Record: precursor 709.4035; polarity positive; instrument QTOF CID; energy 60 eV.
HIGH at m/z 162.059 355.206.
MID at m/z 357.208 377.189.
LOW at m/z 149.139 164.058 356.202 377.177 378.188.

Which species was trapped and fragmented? [2M+H]+. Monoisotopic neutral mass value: 354.1977. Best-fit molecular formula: C18H30N2O3S. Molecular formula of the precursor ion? C36H61N4O6S2+. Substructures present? amide, sulfone, tertiary amine. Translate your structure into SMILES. CN(CC(=O)NCC12CC3CC(CC(C3)C1)C2)C1CCS(=O)(=O)C1. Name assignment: N-[(adamantan-1-yl)methyl]-2-[(1,1-dioxo-1lambda6-thiolan-3-yl)(methyl)amino]acetamide.
